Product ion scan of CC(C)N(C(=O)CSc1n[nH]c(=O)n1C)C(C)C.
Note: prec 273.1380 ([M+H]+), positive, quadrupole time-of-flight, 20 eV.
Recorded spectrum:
strong (>30%): 172.018 [C5H6N3O2S+]
medium (5-30%): 102.128 [C6H16N+] 144.023 [C4H6N3OS+] 231.092 [C8H15N4O2S+] 273.139 [C11H21N4O2S+]
weak (<5%): 100.113 [C6H14N+] 171.034 [C5H7N4OS+]
Collision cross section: 162.0
